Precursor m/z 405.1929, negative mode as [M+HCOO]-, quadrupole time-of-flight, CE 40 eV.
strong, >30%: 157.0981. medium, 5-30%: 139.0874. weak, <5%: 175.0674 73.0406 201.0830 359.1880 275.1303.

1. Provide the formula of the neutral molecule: C19H25FN4O2
2. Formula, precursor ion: C20H26FN4O4-
3. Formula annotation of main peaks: 201.0830 C12H10FN2-; 175.0674 C10H8FN2-; 157.0981 C7H13N2O2-; 139.0874 C7H11N2O-; 73.0406 C2H5N2O-
4. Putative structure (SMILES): N(C(=O)CNC(=O)C(C)CC)C(C)c1cnn(-c2ccc(F)cc2)c1C
